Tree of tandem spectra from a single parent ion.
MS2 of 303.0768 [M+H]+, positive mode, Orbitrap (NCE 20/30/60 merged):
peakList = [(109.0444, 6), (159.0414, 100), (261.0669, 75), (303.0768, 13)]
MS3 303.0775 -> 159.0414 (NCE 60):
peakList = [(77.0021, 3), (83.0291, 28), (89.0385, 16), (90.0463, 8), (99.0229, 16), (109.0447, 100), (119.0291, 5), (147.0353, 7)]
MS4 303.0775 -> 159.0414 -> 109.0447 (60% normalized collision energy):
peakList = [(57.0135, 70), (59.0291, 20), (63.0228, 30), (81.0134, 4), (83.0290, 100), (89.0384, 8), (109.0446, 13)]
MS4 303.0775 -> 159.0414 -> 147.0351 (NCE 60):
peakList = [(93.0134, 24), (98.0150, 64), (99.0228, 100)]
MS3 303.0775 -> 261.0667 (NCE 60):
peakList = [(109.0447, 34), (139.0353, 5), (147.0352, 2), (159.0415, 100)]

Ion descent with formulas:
C13H14F3N2OS+ -(C5H8N2OS)-> C8H6F3+ -(CF2)-> C7H6F+
C13H14F3N2OS+ -(C2H2O)-> C11H12F3N2S+
- Write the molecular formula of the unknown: C13H13F3N2OS
- Best-matching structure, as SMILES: CC(=O)N1CCN=C1SCc1cccc(C(F)(F)F)c1
